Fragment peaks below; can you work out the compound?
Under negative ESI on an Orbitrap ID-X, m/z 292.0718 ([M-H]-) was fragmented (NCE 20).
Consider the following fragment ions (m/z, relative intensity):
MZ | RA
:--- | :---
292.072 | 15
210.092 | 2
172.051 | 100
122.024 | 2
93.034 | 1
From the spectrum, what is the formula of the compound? C16H11N3O3. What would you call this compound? STAT5 Inhibitor. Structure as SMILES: O=C(NN=Cc1coc2ccccc2c1=O)c1cccnc1.
